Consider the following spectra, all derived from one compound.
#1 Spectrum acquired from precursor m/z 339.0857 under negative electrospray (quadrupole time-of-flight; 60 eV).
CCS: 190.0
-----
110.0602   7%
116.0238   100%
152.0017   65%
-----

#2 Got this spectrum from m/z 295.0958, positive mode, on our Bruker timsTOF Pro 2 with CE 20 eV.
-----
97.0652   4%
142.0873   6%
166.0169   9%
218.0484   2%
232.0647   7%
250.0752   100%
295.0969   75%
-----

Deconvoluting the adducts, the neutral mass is 294.0875 from 339.0857 as [M+HCOO]-, 294.0885 from 295.0958 as [M+H]+.
- Provide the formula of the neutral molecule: C13H15ClN4O2
- Major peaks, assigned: from the [M+HCOO]- precursor, 152.0017 C6H3ClN3-, 116.0238 C6H2N3-, 110.0602 C6H8NO-
- Structural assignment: N#Cc1cnc(N2CCC(C(O)C(N)=O)CC2)c(Cl)c1
